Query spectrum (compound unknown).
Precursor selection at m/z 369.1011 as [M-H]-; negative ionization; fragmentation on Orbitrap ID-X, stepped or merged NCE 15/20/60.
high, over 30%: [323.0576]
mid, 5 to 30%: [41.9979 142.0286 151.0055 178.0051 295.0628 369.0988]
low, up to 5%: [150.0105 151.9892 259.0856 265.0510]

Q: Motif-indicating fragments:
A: 41.9979 = cyanate
Q: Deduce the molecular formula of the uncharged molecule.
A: C20H19ClN2O3
Q: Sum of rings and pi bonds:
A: 12
Q: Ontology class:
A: Organoheterocyclic compounds > Quinolines and derivatives > Quinolones and derivatives
Q: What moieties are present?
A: ester, aniline nitrogen, benzene ring, pyridine, aryl chloride
Q: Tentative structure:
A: C(Nc1c(C(=O)OCC)c(=O)[nH]c2cc(Cl)ccc12)c1ccc(C)cc1
Q: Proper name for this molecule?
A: ETHYL 7-CHLORO-4-{[(4-METHYLPHENYL)METHYL]AMINO}-2-OXO-1,2-DIHYDROQUINOLINE-3-CARBOXYLATE
